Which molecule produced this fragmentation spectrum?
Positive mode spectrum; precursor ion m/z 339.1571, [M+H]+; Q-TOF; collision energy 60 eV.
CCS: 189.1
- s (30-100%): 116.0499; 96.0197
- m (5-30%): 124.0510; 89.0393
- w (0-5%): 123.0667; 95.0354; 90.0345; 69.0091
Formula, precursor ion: C17H19N6O2+
Top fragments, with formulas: 124.0510 C5H6N3O+, 123.0667 C5H7N4+, 116.0499 C8H6N+, 96.0197 C3H2N3O+, 89.0393 C7H5+
Which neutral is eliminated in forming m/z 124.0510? C12H13N3O
Top-ranked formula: C17H18N6O2
Equivalents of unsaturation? 12
Which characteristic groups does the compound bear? amide, lactam, nitrile, benzene ring
Structure, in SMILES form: CCn1ncc(C(=O)NC2CCN(Cc3ccc(C#N)cc3)C2=O)n1
